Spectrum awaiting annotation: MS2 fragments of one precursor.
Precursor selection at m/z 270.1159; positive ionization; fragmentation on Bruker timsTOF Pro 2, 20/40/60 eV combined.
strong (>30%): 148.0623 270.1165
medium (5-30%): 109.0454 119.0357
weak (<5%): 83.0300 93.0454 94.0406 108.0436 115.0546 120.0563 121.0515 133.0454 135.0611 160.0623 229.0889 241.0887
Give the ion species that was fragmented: [M+H]+
Candidate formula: C14H12FN5
Groups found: aniline nitrogen; benzene ring; pyrazole; pyrimidine; aryl fluoride
Proposed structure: Fc1ccccc1C1CN(c2ncnc3[nH]ncc23)C1
